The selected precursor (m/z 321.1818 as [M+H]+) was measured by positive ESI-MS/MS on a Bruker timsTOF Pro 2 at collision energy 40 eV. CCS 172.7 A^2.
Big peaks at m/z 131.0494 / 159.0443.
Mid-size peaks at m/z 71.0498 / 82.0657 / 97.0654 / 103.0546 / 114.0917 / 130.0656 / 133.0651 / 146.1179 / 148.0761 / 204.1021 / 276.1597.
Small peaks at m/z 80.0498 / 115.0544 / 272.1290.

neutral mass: 320.1736
precursor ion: C17H25N2O4+
fragments: 159.0443 C10H7O2+; 146.1179 C7H16NO2+; 131.0494 C9H7O+; 114.0917 C6H12NO+; 103.0546 C8H7+
formula: C17H24N2O4
rdbe: 7
groups: amide; methoxy; benzene ring; pyrrolidine
smiles: c1ccc(C(N)=O)c(CCC(=O)N2CC(OC)CC2COC)c1
